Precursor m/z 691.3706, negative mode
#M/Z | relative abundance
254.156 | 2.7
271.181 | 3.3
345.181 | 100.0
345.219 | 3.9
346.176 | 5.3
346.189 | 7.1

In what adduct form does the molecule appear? [2M-H]-. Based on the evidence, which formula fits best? C19H26N2O4. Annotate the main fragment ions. 345.181 C19H25N2O4-; 271.181 C17H23N2O-. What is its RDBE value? 8. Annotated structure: C1(CC2CCN(Cc3cccc(C(=O)O)c3)CC2)OCCC1C(N)=O. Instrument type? Bruker timsTOF Pro 2. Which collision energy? 60 eV. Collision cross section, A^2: 261.3.
